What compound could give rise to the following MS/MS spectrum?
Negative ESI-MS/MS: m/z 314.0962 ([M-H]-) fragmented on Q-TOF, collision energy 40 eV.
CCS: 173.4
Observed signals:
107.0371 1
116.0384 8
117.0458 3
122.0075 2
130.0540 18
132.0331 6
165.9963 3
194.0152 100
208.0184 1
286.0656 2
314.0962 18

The [M-H]- assignment implies a neutral mass of 314.0962 + 1.0073 = 315.1035 Da.
Mass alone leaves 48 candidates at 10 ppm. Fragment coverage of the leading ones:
C11H18ClN7S +0.6 ppm, 100%
C16H17N3O2S -2.1 ppm, 100%
C9H14FN9OS +2.8 ppm, 100%
C13H18FN3O3S -5.8 ppm, 100%
C11H18ClN7S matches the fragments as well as C16H17N3O2S; still, the formula is C16H17N3O2S (-2.1 ppm, RDBE 10).
Sub-formulas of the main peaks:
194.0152 C8H6N2O2S-, loss of C8H10N
165.9963 C7H4NO2S-, loss of C9H12N2
130.0540 C8H6N2-, loss of C8H10NO2S
116.0384 C7H4N2-, loss of C9H12NO2S
Structure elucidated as c1ccc(N(CC)CC2=Nc3ccccc3S(=O)(=O)N2)cc1; its formula is C16H17N3O2S.
